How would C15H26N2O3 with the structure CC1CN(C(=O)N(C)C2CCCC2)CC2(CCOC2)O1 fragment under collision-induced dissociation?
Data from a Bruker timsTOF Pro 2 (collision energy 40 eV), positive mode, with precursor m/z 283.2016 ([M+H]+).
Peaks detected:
[69.071, 17%] C5H9+
[71.050, 9%] C4H7O+
[83.049, 55%] C5H7O+
[84.045, 27%] C4H6NO+
[101.060, 53%] C5H9O2+
[126.092, 100%] C7H12NO+
[140.108, 10%] C8H14NO+
[156.103, 29%] C8H14NO2+
CCS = 166.7
